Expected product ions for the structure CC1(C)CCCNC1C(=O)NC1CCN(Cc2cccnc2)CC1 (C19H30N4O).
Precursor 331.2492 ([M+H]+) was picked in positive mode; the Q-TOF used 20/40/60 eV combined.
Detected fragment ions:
high [above 30% of base peak]: 112.1123 [C7H14N+] 331.2500 [C19H31N4O+]
mid [5-30%]: 84.0810 [C5H10N+] 92.0495 [C6H6N+] 94.0653 [C6H8N+] 97.0887 [C6H11N+] 157.1335 [C8H17N2O+] 175.1228 [C11H15N2+] 192.1498 [C11H18N3+]
low [below 5%]: 82.0652 [C5H8N+] 95.0859 [C7H11+] 96.0812 [C6H10N+]
